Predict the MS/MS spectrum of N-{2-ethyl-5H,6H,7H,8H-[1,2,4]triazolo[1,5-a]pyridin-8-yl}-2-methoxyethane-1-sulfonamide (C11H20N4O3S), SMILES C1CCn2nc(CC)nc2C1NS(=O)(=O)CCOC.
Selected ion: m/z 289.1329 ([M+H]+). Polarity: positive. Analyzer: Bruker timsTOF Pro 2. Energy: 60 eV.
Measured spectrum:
#Ion m/z  Int.
68.0504  45
83.0480  10
83.0610  28
95.0601  12
98.0715  44
111.0673  23
111.0798  11
122.0714  12
137.0828  32
138.1032  49
150.1033  100
165.1141  21
